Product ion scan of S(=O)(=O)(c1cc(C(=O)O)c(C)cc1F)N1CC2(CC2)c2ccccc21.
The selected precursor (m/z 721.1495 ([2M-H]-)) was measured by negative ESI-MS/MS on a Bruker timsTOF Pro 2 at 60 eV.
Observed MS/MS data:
>30%:
144.081, 172.000, 208.044
5-30%:
108.038, 252.120
<5%:
109.046
Collision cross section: 246.2
